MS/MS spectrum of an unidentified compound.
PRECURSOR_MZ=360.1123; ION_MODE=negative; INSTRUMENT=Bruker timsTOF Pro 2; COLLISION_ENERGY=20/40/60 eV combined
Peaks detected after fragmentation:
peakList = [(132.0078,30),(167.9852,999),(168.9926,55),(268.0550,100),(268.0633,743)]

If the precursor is [M-H]-, then M = 360.1123 + 1.0073 = 361.1196 Da.
Taking C18H20ClN3O3 from the 88 candidates at 10 ppm (+0.7 ppm error, RDBE 10).
Identify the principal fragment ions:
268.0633 C15H11ClN3-, loss of C3H8O3
167.9852 C7H3ClNO2-, loss of C11H16N2O
Here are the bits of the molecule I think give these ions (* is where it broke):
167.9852 *Oc1ccc(NC(*)=O)cc1Cl
Solution: 2-amino-N-{3-chloro-4-[(pyridin-3-yl)methoxy]phenyl}-2-(oxolan-2-yl)acetamide (C18H20ClN3O3), SMILES c1ccncc1COc1ccc(NC(=O)C(N)C2CCCO2)cc1Cl.
